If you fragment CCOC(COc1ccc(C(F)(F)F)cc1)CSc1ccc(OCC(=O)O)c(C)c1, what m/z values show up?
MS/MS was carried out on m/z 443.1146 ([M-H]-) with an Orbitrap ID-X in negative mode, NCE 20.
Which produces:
385.1071, 1000 | 443.1124, 165 | 161.0219, 84 | 138.0151, 33
